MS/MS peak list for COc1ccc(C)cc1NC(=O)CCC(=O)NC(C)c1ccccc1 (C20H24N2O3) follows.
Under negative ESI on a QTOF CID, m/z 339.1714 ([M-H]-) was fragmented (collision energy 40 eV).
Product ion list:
97.016  7
121.054  100
174.095  7
202.090  12
